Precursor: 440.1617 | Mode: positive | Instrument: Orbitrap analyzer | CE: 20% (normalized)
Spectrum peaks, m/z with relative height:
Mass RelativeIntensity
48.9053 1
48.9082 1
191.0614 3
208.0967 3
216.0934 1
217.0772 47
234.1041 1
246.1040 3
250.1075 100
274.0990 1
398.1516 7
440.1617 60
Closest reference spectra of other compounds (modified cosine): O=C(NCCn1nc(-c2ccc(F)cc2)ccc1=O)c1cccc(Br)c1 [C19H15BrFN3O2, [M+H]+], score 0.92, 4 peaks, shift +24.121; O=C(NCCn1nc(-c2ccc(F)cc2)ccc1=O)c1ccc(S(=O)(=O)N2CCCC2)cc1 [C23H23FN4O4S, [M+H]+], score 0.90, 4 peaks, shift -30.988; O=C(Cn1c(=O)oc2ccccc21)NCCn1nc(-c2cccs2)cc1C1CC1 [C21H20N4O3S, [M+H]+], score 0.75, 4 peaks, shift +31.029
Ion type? [M+H]+
Determine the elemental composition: C23H22FN3O5
Ion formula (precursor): C23H23FN3O5+
Which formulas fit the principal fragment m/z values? 398.1516 C21H21FN3O4+, 250.1075 C13H16NO4+, 217.0772 C12H10FN2O+
Precursor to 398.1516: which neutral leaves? C2H2O
Translate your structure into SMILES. COc1cc(C(C)=O)ccc1OCC(=O)NCCn1nc(-c2ccc(F)cc2)ccc1=O
